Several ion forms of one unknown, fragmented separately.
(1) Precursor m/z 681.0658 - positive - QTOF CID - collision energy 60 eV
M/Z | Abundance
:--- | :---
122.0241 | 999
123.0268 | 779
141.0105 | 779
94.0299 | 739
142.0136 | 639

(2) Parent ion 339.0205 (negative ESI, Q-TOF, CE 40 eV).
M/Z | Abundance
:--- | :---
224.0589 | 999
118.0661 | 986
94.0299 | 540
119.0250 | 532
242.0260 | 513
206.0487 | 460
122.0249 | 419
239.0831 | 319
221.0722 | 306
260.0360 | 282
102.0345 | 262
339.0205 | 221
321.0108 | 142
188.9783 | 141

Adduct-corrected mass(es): 340.0293 from 681.0658 as [2M+H]+; 340.0278 from 339.0205 as [M-H]-.
FORMULA	C14H13ClN2O4S
FRAGMENTS	from the [2M+H]+ precursor, 123.0268 C7H7S+, 122.0241 C6H4NO2+, 94.0299 C5H4NO+
SMILES	S(C)(=O)(=O)c1ccc(CNC(=O)c2ncccc2O)cc1Cl
